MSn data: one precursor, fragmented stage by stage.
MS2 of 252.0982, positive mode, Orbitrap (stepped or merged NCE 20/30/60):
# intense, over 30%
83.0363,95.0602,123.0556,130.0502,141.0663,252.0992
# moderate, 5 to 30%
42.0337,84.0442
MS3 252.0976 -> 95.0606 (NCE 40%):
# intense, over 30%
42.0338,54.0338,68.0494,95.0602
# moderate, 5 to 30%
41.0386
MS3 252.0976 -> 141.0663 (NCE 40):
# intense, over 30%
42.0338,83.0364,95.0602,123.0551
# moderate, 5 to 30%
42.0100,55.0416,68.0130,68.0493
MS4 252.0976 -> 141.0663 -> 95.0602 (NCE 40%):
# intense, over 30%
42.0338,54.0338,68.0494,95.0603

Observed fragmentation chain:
C11H14N3O4+ -(C6H7NO4)-> C5H7N2+
C11H14N3O4+ -(C5H5NO2)-> C6H9N2O2+ -(CH2O2)-> C5H7N2+
The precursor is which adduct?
[M+H]+
What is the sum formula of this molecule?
C11H13N3O4
Q: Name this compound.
(6-methyl-4-oxo-1,4-dihydropyridazin-3-yl)methyl 5-oxopyrrolidine-3-carboxylate
Which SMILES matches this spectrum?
O=c1cc(C)[nH]nc1COC(=O)C1CNC(=O)C1
